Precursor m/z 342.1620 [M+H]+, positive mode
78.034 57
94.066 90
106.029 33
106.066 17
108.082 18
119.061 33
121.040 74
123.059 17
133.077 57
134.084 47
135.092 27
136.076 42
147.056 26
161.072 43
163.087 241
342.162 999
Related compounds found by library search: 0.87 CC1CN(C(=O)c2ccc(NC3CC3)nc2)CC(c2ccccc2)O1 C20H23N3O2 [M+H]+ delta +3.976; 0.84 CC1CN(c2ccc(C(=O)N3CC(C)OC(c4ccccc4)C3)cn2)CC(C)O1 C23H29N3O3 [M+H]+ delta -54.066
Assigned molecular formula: C19H20FN3O2
Assign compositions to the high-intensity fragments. 134.084 C8H10N2+; 78.034 C5H4N+
Chemical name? N-cyclopropyl-5-[2-(4-fluorophenyl)morpholine-4-carbonyl]pyridin-2-amine
Structural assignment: O=C(c1ccc(NC2CC2)nc1)N1CCOC(c2ccc(F)cc2)C1
Instrument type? Bruker timsTOF Pro 2
Collision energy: stepped 20/40/60 eV
CCS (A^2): 187.3
